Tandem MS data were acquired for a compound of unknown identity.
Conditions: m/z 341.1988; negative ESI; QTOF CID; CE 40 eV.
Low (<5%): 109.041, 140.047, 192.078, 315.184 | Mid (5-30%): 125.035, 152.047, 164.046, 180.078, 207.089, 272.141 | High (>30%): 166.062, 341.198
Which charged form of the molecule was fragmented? [M-H]-. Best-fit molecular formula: C19H26N4O2. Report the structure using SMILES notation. n1(C)c(=O)cc(N2CCN(Cc3ccc(C(C)C)cc3)CC2)[nH]c1=O.
